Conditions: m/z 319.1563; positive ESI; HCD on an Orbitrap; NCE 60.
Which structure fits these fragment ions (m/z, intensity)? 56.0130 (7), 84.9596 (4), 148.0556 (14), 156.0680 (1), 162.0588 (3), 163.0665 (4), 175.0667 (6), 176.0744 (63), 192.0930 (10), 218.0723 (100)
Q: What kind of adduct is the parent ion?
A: [M+H]+
Q: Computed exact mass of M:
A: 318.1492
Q: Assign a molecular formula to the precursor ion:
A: C16H20FN4O2+
Q: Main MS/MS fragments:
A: 218.0723 C11H9FN3O+; 192.0930 C10H11FN3+; 176.0744 C10H9FN2+; 175.0667 C10H8FN2+; 163.0665 C9H8FN2+; 162.0588 C9H7FN2+; 56.0130 C2H2NO+
Q: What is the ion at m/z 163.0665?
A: C9H8FN2+
Q: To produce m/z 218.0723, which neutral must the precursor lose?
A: C5H11NO
Q: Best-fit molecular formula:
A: C16H19FN4O2
Q: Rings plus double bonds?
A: 9
Q: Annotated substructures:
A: urea, benzene ring, imidazole, aryl fluoride
Q: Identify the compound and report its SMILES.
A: CC1(NC(=O)NCc2ccc(-n3ccnc3)c(F)c2)CCOC1
